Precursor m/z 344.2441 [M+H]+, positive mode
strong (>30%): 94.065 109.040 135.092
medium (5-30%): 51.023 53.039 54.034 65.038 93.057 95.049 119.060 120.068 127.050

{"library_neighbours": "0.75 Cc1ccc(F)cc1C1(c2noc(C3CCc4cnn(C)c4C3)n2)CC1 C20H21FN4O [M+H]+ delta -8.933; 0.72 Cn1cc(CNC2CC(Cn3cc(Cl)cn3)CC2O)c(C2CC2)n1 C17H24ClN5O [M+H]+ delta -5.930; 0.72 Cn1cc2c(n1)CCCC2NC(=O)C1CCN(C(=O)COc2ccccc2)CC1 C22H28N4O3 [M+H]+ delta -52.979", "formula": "C19H29N5O", "rdbe": "8", "smiles": "CCC(CC)n1nc(C)cc1C(=O)N(C)C1CCCc2c1cnn2C", "instrument": "Orbitrap ID-X, MSn scans merged into one pseudo-MS2", "collision_energy": "merged NCE 20/30/40/60"}
